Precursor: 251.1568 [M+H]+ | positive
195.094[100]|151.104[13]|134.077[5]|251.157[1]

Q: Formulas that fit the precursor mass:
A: C11H20F2N2O2 (+1.0 ppm), C13H24ClFO (-1.8 ppm), C16H23Cl (+2.8 ppm), C14H22N2S (-3.4 ppm); 5 CHNOPSFCl formulas within 5 ppm
Q: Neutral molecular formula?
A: C11H20F2N2O2
Q: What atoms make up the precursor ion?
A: C11H21F2N2O2+
Q: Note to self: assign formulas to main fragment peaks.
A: 195.094 C7H13F2N2O2+, 151.104 C6H13F2N2+, 134.077 C6H10F2N+
Q: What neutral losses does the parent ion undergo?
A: C4H8 (butene) to 195.094; C5H8O2 (a Boc group, as isobutene + CO2) to 151.104
Q: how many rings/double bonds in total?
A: 2
Q: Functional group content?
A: secondary amine, carbamate, piperidine
Q: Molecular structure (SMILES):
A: CC(C)(C)OC(=O)NCC1CCC(F)(F)CN1
Q: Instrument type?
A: Orbitrap ID-X
Q: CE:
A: NCE 15
